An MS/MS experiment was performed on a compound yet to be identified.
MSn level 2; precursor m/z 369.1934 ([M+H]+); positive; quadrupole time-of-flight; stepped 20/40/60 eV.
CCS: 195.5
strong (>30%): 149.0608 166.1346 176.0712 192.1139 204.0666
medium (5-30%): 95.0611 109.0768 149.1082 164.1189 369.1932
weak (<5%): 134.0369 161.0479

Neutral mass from [M+H]+: 369.1934 - 1.0073 = 368.1861 Da.
Candidate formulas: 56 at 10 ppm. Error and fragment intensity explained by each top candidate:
C17H25FN4O4 +0.4 ppm, 100%
C20H24N4O3 +3.5 ppm, 100%
C17H28N4O3S -5.7 ppm, 100%
Equal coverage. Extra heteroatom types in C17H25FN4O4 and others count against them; C20H24N4O3 stands (+3.5 ppm, RDBE 11).
Can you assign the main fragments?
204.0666 C11H10NO3+, loss of C9H15N3
192.1139 C10H14N3O+, loss of C10H11NO2
176.0712 C10H10NO2+, loss of C10H15N3O
166.1346 C9H16N3+, loss of C11H9NO3
149.1082 C9H13N2+, loss of C11H12N2O3
Fragment-to-structure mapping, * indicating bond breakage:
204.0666 *C(=O)c1cc2cc(OC)c(OC)cc2[nH]1
192.1139 *C(=O)N1CCC(c2cc(C)n[nH]2)CC1
176.0712 *c1cc2cc(OC)c(OC)cc2[nH]1
166.1346 *N1CCC(c2cc(C)n[nH]2)CC1
What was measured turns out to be c1(OC)cc2[nH]c(C(=O)N3CCC(c4cc(C)n[nH]4)CC3)cc2cc1OC, i.e. C20H24N4O3.
